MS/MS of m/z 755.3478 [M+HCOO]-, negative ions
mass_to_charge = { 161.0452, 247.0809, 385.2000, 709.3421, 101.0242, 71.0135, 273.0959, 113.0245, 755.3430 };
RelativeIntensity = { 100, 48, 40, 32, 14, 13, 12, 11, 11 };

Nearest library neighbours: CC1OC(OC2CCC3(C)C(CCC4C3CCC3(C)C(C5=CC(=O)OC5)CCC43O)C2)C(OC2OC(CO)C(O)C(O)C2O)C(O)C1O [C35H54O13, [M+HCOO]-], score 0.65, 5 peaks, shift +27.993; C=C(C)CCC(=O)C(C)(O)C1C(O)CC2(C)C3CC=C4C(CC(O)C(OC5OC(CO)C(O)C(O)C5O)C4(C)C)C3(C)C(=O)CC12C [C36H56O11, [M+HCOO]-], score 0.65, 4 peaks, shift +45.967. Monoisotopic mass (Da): 710.3514. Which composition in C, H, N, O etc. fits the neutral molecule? C36H54O14. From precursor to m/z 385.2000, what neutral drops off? C14H26O11. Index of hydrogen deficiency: 10. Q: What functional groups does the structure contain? lactone, aldehyde, alcohol, methoxy, glycoside, steroid-type tetracycle. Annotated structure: COC1CC(OC2CCC3(C=O)C4CCC5(C)C(C6=CC(=O)OC6)CCC5(O)C4CCC3(O)C2)OC(C)C1OC1OC(CO)C(O)C(O)C1O. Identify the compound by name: Strophanthin K. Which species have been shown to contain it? Strophanthus kombe, Adonis tianschanica, Adonis mongolica. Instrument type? Orbitrap ID-X. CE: 20% (normalized).
